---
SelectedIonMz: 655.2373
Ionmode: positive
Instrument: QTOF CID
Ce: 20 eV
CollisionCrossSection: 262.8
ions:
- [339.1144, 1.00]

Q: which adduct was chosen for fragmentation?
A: [2M+Na]+
Q: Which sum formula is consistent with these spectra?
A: C17H20N2O2S
